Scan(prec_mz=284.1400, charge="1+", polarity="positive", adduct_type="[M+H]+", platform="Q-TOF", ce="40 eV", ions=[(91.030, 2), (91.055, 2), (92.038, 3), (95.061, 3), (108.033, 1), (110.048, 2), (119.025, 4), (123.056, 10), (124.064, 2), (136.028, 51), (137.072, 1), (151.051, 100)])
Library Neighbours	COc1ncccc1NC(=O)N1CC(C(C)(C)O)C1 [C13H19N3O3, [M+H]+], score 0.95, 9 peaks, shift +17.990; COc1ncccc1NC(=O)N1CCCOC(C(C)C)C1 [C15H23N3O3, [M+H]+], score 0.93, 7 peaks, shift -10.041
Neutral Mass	283.1321
Candidate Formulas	C10H23Cl2N5 (-1.2 ppm), C16H17N3O2 (+2.3 ppm), C13H21N3O2S (-9.6 ppm); 20 CHNOPSFCl formulas within 10 ppm
Formula	C16H17N3O2
Fragments	151.051 C7H7N2O2+, 136.028 C6H4N2O2+, 123.056 C6H7N2O+, 119.025 C6H3N2O+, 95.061 C5H7N2+, 92.038 C5H4N2+
Smiles	COc1ncccc1NC(=O)N1CCC1c1ccccc1
